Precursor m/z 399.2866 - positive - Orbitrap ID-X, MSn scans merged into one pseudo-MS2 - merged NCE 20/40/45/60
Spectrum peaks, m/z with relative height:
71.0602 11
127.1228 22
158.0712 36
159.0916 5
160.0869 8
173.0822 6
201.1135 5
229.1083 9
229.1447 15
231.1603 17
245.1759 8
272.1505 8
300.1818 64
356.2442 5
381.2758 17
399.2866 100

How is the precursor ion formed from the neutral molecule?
[M+H]+
Assign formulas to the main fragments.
381.2758 C22H33N6+, 300.1818 C16H22N5O+, 231.1603 C13H19N4+, 158.0712 C9H8N3+, 127.1228 C7H15N2+
What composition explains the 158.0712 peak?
C9H8N3+
Molecular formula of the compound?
C22H34N6O
Rings/DBs:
9
Top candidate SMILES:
n1c(C)cc(C)c2c(N(CC)CC)nc(C(=O)N3CCN(CC(C)C)CC3)nc12
What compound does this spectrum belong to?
N,N-DIETHYL-5,7-DIMETHYL-2-[4-(2-METHYLPROPYL)PIPERAZINE-1-CARBONYL]PYRIDO[2,3-D]PYRIMIDIN-4-AMINE
